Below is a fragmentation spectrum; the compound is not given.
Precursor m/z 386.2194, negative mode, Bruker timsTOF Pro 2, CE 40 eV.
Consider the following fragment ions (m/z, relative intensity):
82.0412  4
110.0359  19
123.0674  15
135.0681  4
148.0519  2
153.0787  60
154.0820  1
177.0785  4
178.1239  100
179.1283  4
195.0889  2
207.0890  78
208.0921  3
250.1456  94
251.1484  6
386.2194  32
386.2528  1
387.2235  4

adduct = [M-H]-
formula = C20H29N5O3
smiles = O=C(CCNC(=O)C12CC3CC(CC(C3)C1)C2)N1CCOCC1c1nc[nH]n1
